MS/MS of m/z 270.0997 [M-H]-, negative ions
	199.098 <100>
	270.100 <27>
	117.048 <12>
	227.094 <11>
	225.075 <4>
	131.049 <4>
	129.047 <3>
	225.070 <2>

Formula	C13H13N5O2
Fragments	227.094 C12H11N4O-; 199.098 C11H11N4-; 129.047 C8H5N2-; 117.048 C7H5N2-
Name	N'-[4-(3-cyclopropyl-1H-1,2,4-triazol-5-yl)phenyl]ethanediamide
Smiles	NC(=O)C(=O)Nc1ccc(-c2nc(C3CC3)n[nH]2)cc1
Instrument	Bruker timsTOF Pro 2
Collision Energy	20/40/60 eV combined
Ccs	170.0
